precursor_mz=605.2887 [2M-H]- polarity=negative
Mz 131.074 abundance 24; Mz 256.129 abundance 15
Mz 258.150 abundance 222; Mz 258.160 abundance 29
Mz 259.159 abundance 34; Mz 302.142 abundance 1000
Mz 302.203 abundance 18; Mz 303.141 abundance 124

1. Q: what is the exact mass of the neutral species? 303.1471
2. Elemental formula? C17H21NO4
3. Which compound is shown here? rac-(1R,2R)-2-{4-[3-(oxolan-2-yl)propanamido]phenyl}cyclopropane-1-carboxylic acid
4. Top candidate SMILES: O=C(CCC1CCCO1)Nc1ccc(C2CC2C(=O)O)cc1
5. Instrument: Bruker timsTOF Pro 2
6. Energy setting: 20/40/60 eV combined
7. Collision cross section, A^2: 248.7
